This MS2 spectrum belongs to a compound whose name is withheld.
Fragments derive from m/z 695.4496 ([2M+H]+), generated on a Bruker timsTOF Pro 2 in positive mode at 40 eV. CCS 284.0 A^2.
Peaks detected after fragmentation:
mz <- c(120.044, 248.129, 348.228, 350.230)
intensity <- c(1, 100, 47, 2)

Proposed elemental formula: C19H29N3O3
Q: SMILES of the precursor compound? CCC(C)C(OC)C(=O)Nc1ccc(C(=O)N2CCN(C)CC2)cc1
Identify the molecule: 2-methoxy-3-methyl-N-[4-(4-methylpiperazine-1-carbonyl)phenyl]pentanamide
